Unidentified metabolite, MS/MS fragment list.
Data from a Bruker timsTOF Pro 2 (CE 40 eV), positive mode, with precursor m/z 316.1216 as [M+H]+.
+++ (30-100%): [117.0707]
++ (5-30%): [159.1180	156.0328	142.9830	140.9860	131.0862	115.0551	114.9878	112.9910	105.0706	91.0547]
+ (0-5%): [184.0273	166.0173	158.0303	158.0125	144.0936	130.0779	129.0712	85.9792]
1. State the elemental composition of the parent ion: C17H19ClN3O+
2. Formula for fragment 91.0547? C7H7+
3. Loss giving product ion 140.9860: C12H17N
4. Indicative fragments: 91.0547 = benzyl/tropylium
5. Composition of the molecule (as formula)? C17H18ClN3O
6. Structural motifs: amide; benzene ring; pyrrolidine; pyrimidine; aryl chloride
7. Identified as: 5-chloro-4-(2,5-dimethyl-3-phenylpyrrolidine-1-carbonyl)pyrimidine
8. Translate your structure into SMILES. CC1CC(c2ccccc2)C(C)N1C(=O)c1ncncc1Cl
